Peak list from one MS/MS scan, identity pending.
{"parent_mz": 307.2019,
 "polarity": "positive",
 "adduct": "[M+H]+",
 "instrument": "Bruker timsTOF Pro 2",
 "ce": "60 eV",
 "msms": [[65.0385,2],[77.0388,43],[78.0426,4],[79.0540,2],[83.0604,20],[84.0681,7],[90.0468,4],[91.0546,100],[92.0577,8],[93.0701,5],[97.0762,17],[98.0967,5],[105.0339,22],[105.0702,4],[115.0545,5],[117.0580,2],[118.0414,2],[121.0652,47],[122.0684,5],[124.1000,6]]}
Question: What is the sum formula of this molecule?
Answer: C17H26N2O3
Question: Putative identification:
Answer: 1-[4-(2-hydroxy-2-methylpropyl)piperazin-1-yl]-2-methoxy-2-phenylethan-1-one
Question: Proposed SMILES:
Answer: COC(C(=O)N1CCN(CC(C)(C)O)CC1)c1ccccc1
